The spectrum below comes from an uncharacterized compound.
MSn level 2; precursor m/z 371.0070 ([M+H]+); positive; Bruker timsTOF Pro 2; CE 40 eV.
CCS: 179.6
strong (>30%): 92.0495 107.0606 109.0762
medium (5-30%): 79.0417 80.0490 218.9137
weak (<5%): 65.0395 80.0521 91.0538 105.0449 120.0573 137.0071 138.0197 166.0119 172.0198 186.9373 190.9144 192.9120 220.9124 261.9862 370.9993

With [M+H]+ as the ion type, we get M = 371.0070 - 1.0073 = 369.9997.
Elemental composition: C14H15BrN2O3S, +2.8 ppm, RDBE 8.
Fragment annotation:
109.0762 C6H9N2+, loss of C8H7BrO3S
107.0606 C6H7N2+, loss of C8H9BrO3S
92.0495 C6H6N+, loss of C8H10BrNO3S
80.0490 C5H6N+, loss of C9H10BrNO3S
79.0417 C5H5N+, loss of C9H11BrNO3S
Hence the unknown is CCOc1ccc(Br)cc1S(=O)(=O)NCc1cccnc1, corresponding to C14H15BrN2O3S.
